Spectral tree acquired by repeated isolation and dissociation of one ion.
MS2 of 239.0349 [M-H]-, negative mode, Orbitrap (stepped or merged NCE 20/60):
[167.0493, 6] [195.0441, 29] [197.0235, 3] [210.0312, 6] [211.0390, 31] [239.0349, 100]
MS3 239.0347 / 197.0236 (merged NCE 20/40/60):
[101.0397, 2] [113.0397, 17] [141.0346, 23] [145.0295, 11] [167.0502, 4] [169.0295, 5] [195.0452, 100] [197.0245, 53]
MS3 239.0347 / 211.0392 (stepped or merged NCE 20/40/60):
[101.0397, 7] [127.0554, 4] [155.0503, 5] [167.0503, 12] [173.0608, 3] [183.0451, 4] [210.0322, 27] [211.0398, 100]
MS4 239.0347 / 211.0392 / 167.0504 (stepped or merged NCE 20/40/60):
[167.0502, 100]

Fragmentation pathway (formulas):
C14H7O4-, minus C2H2O gives C12H5O3-
C14H7O4-, minus CO gives C13H7O3-, minus CO2 gives C12H7O-
Formula	C14H8O4
Np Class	Polyketides > Polycyclic aromatic polyketides > Anthraquinones and anthrones
Smiles	O=C1c2ccccc2C(=O)c2c(O)cc(O)cc21
Name	Xanthopurpurin
Main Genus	Rubia
